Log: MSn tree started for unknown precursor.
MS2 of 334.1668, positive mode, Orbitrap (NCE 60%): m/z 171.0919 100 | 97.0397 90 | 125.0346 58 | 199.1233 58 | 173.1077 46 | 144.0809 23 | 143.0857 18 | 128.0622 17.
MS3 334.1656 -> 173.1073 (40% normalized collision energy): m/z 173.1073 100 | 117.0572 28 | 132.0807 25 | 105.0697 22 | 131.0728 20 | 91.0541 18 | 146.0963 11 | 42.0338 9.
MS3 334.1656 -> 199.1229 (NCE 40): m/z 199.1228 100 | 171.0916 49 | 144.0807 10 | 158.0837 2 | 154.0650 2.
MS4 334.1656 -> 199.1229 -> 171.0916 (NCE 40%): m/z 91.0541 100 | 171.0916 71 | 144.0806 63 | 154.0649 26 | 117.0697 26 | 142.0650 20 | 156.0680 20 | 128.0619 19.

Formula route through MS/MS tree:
C19H20N5O+ -(C8H7N3O)-> C11H13N2+
C19H20N5O+ -(C6H5N3O)-> C13H15N2+ -(C2H4)-> C11H11N2+
Question: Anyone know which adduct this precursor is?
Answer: [M+H]+
Question: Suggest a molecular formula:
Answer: C19H19N5O
Question: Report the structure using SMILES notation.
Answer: Cc1ccc(-c2cc3n(n2)CCCN(C(=O)c2cnccn2)C3)cc1
Question: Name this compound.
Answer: 2-[2-(4-METHYLPHENYL)-4H,5H,6H,7H,8H-PYRAZOLO[1,5-A][1,4]DIAZEPINE-5-CARBONYL]PYRAZINE
